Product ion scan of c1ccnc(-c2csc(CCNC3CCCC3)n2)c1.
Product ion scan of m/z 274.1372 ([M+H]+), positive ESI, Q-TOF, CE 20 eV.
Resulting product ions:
m/z,Relative,Ion
98.097,12,C6H12N+
177.049,100,C9H9N2S+
179.046,7,
274.137,5,C15H20N3S+
